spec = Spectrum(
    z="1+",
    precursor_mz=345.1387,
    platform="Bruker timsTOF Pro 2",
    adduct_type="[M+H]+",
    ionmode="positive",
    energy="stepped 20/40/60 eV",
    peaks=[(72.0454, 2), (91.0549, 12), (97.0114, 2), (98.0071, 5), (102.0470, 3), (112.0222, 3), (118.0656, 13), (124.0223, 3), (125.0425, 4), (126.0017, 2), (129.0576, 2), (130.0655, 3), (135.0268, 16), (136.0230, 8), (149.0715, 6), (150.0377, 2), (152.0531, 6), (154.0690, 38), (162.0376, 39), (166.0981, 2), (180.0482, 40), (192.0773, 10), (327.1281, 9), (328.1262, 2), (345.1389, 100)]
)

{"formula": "C17H20N4O2S", "name": "2-(4-cyclopentyl-1,3-thiazole-5-amido)-N,N-dimethylpyridine-4-carboxamide", "smiles": "CN(C)C(=O)c1ccnc(NC(=O)c2scnc2C2CCCC2)c1"}
